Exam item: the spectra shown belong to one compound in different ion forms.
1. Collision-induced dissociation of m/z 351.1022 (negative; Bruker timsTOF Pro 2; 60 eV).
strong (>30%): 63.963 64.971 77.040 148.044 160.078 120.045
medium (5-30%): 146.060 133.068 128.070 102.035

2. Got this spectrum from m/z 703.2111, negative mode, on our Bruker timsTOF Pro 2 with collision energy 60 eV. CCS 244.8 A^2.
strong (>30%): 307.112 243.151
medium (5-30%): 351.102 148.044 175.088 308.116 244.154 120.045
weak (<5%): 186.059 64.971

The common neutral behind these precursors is 352.1095 from 351.1022 as [M-H]-, 352.1092 from 703.2111 as [2M-H]-.
Composition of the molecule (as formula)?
C16H20N2O5S
Peak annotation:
from the [2M-H]- precursor, 307.112 C15H19N2O3S-; 148.044 C5H10NO2S-; 120.045 C7H6NO-
Identify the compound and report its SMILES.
N1(C(=O)c2ccccc2)CC(S(=O)(=O)N2CCCC(C(=O)O)C2)C1
